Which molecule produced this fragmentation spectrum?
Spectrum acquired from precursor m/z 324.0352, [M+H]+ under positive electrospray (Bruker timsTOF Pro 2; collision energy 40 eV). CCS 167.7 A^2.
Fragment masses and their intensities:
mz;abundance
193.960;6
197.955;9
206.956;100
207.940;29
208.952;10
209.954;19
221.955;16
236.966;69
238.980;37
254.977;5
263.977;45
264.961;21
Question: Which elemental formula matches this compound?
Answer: C13H14BrN3O2
Question: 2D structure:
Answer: CC(C)NC(=O)Cc1nc2cc(Br)ccc2c(=O)[nH]1
Question: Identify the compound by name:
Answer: 2-(7-bromo-4-oxo-3,4-dihydroquinazolin-2-yl)-N-(propan-2-yl)acetamide
